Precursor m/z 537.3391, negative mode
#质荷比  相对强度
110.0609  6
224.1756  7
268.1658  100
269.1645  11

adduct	[2M-H]-
formula	C13H23N3O3
smiles	CC(C(=O)O)N1CCN(C(C)C(=O)NC2CC2)CC1
instrument	Bruker timsTOF Pro 2
collision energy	20/40/60 eV combined
ccs	227.0
